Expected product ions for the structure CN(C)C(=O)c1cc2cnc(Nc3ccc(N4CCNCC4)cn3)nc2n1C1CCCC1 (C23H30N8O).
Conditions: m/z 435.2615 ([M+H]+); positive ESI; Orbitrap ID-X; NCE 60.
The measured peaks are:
# strong (over 30%)
252.1124, 294.1470, 322.1421, 340.1525
# medium (5 to 30%)
189.1136, 267.1001, 309.1343
